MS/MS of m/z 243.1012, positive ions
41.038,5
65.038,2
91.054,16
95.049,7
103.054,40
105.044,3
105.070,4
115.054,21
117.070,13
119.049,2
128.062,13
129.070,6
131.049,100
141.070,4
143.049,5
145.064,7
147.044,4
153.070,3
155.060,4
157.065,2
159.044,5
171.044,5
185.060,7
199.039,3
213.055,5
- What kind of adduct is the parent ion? [M+H-H2O]+
- Molecular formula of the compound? C15H16O4
- Main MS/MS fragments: 185.060 C12H9O2+; 145.064 C10H9O+; 131.049 C9H7O+; 117.070 C9H9+; 115.054 C9H7+; 103.054 C8H7+; 91.054 C7H7+; 41.038 C3H5+
- Classification: Phenylpropanoids and polyketides / Coumarins and derivatives
- Biosynthetic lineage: Shikimates and Phenylpropanoids / Coumarins / Simple coumarins
- Assigned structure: COc1ccc2ccc(=O)oc2c1CC=C(C)CO
- Which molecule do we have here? Micromarin F
- In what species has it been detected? Micromelum minutum
- Instrument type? Orbitrap ID-X
- Which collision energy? NCE 60%
